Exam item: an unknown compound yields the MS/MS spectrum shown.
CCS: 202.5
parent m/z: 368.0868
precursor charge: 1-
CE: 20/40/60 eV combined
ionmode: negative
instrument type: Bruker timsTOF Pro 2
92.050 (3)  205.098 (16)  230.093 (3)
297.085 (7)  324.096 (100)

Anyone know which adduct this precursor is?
[M-H]-
Formula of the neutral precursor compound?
C16H14F3N3O4
2D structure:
c1cc(C(=O)N2CCOCC2)ccc1-n1ncc(C(=O)O)c1C(F)(F)F
